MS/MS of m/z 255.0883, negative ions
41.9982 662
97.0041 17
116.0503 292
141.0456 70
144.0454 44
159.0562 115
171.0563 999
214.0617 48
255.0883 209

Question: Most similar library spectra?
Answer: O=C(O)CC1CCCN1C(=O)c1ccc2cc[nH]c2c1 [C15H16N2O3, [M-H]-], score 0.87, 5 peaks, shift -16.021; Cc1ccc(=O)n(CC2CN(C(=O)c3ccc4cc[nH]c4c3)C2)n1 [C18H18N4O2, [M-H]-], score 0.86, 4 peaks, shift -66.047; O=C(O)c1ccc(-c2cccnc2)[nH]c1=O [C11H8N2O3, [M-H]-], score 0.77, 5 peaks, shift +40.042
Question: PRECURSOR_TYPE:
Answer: [M-H]-
Question: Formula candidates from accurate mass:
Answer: C13H20OS2 (+0.1 ppm), C8H13ClN8 (+1.6 ppm), C13H12N4O2 (-1.8 ppm), C10H18F2O3S (+4.3 ppm), C10H21FO2S2 (-4.4 ppm); 9 CHNOPSFCl formulas within 5 ppm
Question: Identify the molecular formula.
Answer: C13H12N4O2
Question: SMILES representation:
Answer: Cc1noc(CNC(=O)c2cc3ccccc3[nH]2)n1
Question: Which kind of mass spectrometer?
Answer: Orbitrap ID-X
Question: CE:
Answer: NCE 20/30/60 merged
